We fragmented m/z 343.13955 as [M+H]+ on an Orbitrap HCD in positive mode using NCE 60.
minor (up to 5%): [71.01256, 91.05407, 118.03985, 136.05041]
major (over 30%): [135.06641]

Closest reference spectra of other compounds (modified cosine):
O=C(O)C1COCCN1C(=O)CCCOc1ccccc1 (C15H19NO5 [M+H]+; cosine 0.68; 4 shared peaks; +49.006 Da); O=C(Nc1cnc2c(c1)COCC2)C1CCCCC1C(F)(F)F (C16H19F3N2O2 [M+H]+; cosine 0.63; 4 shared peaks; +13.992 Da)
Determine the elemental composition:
C17H18N4O4
Structure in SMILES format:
Nc1ncnc2c1ccn2C1OC(C(O)c2ccccc2)C(O)C1O
